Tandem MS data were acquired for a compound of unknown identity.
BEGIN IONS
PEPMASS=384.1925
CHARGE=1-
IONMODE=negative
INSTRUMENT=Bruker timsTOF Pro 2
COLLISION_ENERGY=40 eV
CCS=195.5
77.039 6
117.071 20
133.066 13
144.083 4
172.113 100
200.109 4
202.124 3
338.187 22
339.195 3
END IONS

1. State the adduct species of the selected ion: [M+HCOO]-
2. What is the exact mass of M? 339.1947
3. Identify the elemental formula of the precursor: C21H26N3O4-
4. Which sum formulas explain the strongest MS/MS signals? 339.195 C20H25N3O2-, 338.187 C20H24N3O2-, 200.109 C13H14NO-, 172.113 C12H14N-, 144.083 C10H10N-, 133.066 C9H9O-, 117.071 C9H9-, 77.039 C6H5-
5. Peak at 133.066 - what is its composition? C9H9O-
6. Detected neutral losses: CH2O2 (formic acid from the adduct) to 338.187
7. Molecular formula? C20H25N3O2
8. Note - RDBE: 10
9. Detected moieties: nitrile, urea, benzene ring, pyrrolidine
10. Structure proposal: C1CCC1(C#N)CNC(=O)N1CC(c2ccccc2)C2COCCC21
11. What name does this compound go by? N-[(1-cyanocyclobutyl)methyl]-3-phenyl-octahydropyrano[4,3-b]pyrrole-1-carboxamide
